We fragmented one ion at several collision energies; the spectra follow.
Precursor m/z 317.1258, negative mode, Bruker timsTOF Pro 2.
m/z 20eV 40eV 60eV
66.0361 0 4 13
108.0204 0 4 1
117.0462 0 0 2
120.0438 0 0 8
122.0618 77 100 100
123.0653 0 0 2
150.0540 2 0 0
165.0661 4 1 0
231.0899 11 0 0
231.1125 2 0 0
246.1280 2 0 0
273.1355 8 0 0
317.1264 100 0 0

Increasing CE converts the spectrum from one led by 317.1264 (C15H17N4O4-) to one led by 122.0618 (C7H8NO-).
Adduct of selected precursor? [M-H]-. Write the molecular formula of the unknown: C15H18N4O4. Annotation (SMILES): CC(C)(C(=O)O)n1ccc(NC(=O)c2noc3c2CCCC3)n1.
